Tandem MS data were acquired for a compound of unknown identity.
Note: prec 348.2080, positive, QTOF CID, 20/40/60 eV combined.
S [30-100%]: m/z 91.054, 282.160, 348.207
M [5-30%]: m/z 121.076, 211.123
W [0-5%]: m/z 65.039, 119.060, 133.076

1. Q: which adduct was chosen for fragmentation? [M+H]+
2. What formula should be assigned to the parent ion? C22H26N3O+
3. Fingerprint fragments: 91.054 = benzyl/tropylium
4. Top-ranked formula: C22H25N3O
5. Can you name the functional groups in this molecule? amide, benzene ring, pyrazole
6. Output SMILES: C1C2C=CC(C2)C1C(=O)NC1CCCc2c1cnn2Cc1ccccc1
